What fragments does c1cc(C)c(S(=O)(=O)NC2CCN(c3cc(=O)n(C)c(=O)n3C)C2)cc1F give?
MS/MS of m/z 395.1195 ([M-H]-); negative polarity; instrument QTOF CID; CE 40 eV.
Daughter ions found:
strong (>30%): 188.018
medium (5-30%): 109.046 [C7H6F-] 124.057 173.007 228.050 [C10H11FNO2S-] 395.119 [C17H20FN4O4S-]
weak (<5%): 178.062 [C8H8N3O2-]
CCS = 190.3
